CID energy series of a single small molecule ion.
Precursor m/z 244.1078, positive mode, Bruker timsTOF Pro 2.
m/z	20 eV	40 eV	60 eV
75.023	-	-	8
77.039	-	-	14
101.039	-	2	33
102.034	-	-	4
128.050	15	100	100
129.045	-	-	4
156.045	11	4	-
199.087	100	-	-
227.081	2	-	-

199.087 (C12H11N2O+) rules the low-energy spectrum, and 128.050 (C9H6N+) rules the high-energy one.
1. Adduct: [M+H]+
2. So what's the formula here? C13H13N3O2
3. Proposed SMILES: CC(NC(=O)c1nccc2ccccc12)C(N)=O
4. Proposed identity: (2S)-2-[(isoquinolin-1-yl)formamido]propanamide
